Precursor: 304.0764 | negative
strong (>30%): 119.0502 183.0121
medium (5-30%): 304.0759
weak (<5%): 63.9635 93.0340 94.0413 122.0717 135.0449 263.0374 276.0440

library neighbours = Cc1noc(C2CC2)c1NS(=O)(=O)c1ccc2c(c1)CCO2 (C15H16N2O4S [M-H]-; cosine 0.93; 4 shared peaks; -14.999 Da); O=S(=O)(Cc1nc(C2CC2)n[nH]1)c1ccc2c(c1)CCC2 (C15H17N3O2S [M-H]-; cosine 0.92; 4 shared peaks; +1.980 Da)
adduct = [M-H]-
neutral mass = 305.0834
formula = C14H15N3O3S
precursor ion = C14H14N3O3S-
groups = sulfonamide, benzene ring, pyrazole
smiles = O=S(=O)(Nc1cnn(C2CC2)c1)c1ccc2c(c1)CCO2
instrument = Bruker timsTOF Pro 2
collision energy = 40 eV
ccs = 173.7
